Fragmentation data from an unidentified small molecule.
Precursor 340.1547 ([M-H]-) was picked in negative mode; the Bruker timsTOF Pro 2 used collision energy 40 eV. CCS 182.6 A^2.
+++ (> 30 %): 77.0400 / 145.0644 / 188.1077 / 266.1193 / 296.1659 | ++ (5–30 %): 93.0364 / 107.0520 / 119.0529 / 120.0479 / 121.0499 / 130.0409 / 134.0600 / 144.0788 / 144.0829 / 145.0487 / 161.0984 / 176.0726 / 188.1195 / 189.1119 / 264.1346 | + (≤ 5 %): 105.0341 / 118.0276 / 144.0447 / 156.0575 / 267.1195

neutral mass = 341.1627
precursor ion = C20H22NO4-
fragments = 266.1193 C17H16NO2-, 188.1077 C12H14NO-, 77.0400 C6H5-
neutral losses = C3H6O2 (C3H6O2 (methyl acetate or propionic acid)) to 266.1193
formula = C20H23NO4
rdbe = 10
groups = carboxylic acid; amide; methoxy; benzene ring
smiles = COc1ccccc1C(C)NC(=O)CC(C)(C(=O)O)c1ccccc1
